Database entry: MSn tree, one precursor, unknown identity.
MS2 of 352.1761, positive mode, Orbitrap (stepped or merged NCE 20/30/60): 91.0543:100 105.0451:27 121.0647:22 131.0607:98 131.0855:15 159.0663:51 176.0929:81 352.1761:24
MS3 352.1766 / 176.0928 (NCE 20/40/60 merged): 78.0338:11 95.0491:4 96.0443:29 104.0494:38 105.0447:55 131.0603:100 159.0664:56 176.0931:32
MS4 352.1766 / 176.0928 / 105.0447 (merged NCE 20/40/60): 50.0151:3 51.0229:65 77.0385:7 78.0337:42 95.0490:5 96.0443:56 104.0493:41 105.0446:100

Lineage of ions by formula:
C19H22N5O2+, minus C11H12O2 gives C8H10N5+
Question: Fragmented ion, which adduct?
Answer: [M+H]+
Question: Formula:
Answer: C19H21N5O2
Question: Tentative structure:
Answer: CC(O)(CCc1ccccc1)C(=O)NCc1nc(-c2ccccn2)n[nH]1
